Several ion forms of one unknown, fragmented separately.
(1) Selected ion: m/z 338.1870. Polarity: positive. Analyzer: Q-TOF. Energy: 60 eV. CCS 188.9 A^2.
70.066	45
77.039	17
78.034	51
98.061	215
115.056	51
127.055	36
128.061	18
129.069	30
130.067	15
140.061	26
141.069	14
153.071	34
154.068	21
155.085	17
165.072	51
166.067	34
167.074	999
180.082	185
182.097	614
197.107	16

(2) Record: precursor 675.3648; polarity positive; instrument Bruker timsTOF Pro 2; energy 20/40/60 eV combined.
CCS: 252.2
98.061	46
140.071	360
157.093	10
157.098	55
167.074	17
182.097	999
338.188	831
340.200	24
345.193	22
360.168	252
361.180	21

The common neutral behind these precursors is 337.1797 from 338.1870 as [M+H]+, 337.1788 from 675.3648 as [2M+H]+.
Formula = C20H23N3O2
Fragments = from the [M+H]+ precursor, 182.097 C13H12N+, 180.082 C13H10N+, 167.074 C12H9N+, 98.061 C5H8NO+, 78.034 C5H4N+
Smiles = CC(NC(=O)CCN1CCCC1=O)c1ccc(-c2cccnc2)cc1
